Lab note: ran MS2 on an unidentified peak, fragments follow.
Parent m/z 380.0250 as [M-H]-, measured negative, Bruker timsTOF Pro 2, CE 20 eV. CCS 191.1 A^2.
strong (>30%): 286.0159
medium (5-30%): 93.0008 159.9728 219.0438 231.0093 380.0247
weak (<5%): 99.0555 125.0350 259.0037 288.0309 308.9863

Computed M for [M-H]-: 380.0250 + 1.0073 = 381.0323
Accurate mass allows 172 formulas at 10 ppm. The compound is C13H17Cl2N3O4S (+1.6 ppm, 6 rings plus double bonds).
Major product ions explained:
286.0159 C11H10Cl2N3O2-, loss of C2H6O2S
231.0093 C9H9Cl2N2O-, loss of C4H7NO3S
219.0438 C7H11N2O4S-, loss of C6H5Cl2N
159.9728 C6H4Cl2N-, loss of C7H12N2O4S
93.0008 C2H5O2S-, loss of C11H11Cl2N3O2
Output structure O=C(CNS(=O)(=O)CC)N(C)CC(=O)Nc1ccc(Cl)c(Cl)c1, formula C13H17Cl2N3O4S.
